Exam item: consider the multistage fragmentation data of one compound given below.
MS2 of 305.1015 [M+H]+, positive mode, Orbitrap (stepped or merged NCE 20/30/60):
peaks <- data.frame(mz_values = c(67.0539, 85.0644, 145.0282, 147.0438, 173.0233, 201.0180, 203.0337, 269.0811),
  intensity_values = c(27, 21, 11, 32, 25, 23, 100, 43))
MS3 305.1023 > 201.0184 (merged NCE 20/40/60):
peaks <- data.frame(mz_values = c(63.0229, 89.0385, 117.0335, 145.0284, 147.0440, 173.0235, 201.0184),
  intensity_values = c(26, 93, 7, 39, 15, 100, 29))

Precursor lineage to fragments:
C16H17O6+ -(C5H12O2)-> C11H5O4+
Predicted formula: C16H16O6
Predicted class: Coumarins and derivatives / Furanocoumarins
Canonical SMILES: c1cc(=O)oc2c(OCC(O)C(C)(C)O)c3occc3cc12
Annotated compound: Heraclenol
